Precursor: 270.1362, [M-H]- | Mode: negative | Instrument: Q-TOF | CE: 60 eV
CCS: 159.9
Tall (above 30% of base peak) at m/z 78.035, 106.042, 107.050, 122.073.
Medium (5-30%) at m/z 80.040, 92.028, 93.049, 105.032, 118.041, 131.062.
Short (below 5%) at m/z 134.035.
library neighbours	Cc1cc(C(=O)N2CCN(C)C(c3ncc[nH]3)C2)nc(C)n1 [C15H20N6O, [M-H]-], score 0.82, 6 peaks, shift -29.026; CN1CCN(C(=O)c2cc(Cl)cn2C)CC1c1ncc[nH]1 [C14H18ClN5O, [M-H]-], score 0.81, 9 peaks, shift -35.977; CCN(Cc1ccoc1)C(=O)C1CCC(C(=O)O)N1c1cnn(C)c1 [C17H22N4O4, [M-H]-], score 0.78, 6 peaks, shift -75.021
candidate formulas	C6H19ClFN9 (-0.4 ppm), C14H17N5O (+0.6 ppm), C10H22FNO6 (+1.3 ppm), C13H21NO5 (+5.5 ppm), C8H22ClN5O3 (+8.7 ppm); 14 CHNOPSFCl formulas within 10 ppm
formula	C14H17N5O
fragments	122.073 C6H8N3-; 106.042 C5H4N3-; 78.035 C5H4N-
name	2-(1H-imidazol-2-yl)-1-methyl-4-(pyridine-4-carbonyl)piperazine
smiles	c1cc(C(=O)N2CCN(C)C(c3ncc[nH]3)C2)ccn1
